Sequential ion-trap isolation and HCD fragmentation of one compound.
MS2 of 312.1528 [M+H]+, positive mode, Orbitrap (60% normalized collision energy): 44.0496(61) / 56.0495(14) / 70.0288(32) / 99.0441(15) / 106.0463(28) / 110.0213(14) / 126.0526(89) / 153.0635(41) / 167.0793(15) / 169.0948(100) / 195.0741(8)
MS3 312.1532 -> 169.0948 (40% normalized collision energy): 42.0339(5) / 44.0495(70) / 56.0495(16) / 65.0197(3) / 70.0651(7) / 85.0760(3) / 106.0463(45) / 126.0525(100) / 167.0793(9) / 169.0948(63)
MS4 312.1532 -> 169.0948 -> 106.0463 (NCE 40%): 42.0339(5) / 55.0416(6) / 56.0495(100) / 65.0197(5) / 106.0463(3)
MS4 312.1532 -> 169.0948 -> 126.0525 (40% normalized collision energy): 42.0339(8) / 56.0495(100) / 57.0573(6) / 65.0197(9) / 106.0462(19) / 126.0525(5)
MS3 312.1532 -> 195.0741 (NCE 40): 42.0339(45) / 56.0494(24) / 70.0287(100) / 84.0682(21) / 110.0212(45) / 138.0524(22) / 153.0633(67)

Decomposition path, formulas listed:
C12H21F3N3O3+ -(C6H9NO3)-> C6H12F3N2+ -(C2H6FN)-> C4H6F2N+
C12H21F3N3O3+ -(C6H9NO3)-> C6H12F3N2+ -(C2H5N)-> C4H7F3N+
C12H21F3N3O3+ -(C5H11NO2)-> C7H10F3N2O+
Q: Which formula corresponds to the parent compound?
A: C12H20F3N3O3
Q: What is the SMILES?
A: O=C(NCC1COCCO1)N1CCN(CC(F)(F)F)CC1
